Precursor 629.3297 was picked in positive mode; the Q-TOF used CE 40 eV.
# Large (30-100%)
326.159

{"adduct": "[2M+Na]+", "formula": "C15H21N5O2", "fragments": "326.159 C15H21N5NaO2+"}
